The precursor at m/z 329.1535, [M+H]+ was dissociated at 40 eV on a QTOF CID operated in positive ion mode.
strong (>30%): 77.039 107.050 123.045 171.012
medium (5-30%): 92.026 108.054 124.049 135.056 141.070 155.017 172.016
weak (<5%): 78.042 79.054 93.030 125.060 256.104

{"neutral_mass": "328.1457", "precursor_ion": "C15H25N2O4S+", "fragments": "171.012 C7H7O3S+; 155.017 C7H7O2S+; 107.050 C7H7O+; 92.026 C6H4O+; 77.039 C6H5+", "diagnostic_ions": "77.039 = phenyl", "formula": "C15H24N2O4S", "rdbe": "5", "groups": "amide, methoxy, sulfonamide, benzene ring", "smiles": "COc1ccc(S(=O)(=O)NC(CC(C)C)C(=O)N(C)C)cc1"}
